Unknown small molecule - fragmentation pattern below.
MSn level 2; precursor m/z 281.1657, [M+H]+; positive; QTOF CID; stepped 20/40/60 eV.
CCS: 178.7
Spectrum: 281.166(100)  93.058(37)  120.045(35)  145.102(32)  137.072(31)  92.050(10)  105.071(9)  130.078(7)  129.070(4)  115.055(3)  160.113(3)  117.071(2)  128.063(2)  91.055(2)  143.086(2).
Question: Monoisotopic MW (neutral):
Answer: 280.1576
Question: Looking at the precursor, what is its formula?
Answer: C18H21N2O+
Question: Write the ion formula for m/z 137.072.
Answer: C7H9N2O+
Question: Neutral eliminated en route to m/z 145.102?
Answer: C7H8N2O
Question: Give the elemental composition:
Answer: C18H20N2O
Question: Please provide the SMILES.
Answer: Cc1ccc2c(c1)C(NC(=O)Cc1cccnc1)CCC2
Question: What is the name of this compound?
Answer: N-(7-methyl-1,2,3,4-tetrahydronaphthalen-1-yl)-2-(pyridin-3-yl)acetamide
